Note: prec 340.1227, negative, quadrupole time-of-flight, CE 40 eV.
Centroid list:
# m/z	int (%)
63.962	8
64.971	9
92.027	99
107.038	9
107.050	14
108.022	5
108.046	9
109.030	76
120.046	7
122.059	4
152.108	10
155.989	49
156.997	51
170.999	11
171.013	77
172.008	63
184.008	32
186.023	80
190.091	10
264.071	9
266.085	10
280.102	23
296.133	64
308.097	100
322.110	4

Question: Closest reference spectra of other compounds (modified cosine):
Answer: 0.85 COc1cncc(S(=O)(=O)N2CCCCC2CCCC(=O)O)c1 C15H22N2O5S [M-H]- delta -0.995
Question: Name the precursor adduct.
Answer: [M-H]-
Question: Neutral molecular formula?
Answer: C16H23NO5S
Question: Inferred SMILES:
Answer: COc1cccc(S(=O)(=O)N2CCCCC2CCCC(=O)O)c1
